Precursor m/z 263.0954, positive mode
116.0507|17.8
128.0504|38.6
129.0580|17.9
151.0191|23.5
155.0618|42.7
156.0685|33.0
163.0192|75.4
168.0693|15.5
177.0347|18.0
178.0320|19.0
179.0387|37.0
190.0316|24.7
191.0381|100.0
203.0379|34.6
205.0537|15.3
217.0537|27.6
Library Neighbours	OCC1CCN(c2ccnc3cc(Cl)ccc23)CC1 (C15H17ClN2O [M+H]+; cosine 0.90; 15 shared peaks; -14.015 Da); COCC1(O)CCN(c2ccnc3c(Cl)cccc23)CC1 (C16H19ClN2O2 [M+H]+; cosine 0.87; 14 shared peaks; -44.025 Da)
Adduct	[M+H]+
Formula	C14H15ClN2O
Fragments	217.0537 C12H10ClN2+; 205.0537 C11H10ClN2+; 203.0379 C11H8ClN2+; 191.0381 C10H8ClN2+; 179.0387 C9H8ClN2+; 156.0685 C10H8N2+; 129.0580 C9H7N+; 128.0504 C9H6N+
Smiles	c1cc(Cl)c2nccc(N3CCCC(O)C3)c2c1
Instrument	Bruker timsTOF Pro 2
Collision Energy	60 eV
Ccs	154.8
